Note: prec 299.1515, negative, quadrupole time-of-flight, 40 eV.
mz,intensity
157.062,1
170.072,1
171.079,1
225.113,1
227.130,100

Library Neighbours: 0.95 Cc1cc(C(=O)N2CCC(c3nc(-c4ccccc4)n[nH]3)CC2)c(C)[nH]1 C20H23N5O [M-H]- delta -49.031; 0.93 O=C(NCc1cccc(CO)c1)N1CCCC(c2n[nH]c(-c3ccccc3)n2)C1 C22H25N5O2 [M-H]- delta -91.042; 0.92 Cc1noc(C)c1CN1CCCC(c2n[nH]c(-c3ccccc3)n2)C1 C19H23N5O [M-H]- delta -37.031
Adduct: [M-H]-
Formula: C16H20N4O2
Groups: carboxylic acid, tertiary amine, benzene ring, piperidine
Smiles: O=C(O)CCN1CCC(c2nc(-c3ccccc3)n[nH]2)CC1
